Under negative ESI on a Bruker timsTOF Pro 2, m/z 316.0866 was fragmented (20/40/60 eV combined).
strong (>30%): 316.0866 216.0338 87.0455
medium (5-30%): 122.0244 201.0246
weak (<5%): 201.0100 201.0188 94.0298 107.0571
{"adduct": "[M-H]-", "neutral_mass": "317.0933", "precursor_ion": "C13H18NO6S-", "fragments": "216.0338 C8H10NO4S-, 201.0246 C8H9O4S-, 201.0100 C7H7NO4S-, 87.0455 C4H7O2-", "formula": "C13H19NO6S", "rdbe": "5", "groups": "ester; methoxy; sulfonamide; benzene ring", "smiles": "O=C(OC)C(C)CNS(=O)(=O)c1ccc(OC)c(OC)c1", "name": "methyl 3-(3,4-dimethoxybenzenesulfonamido)-2-methylpropanoate"}
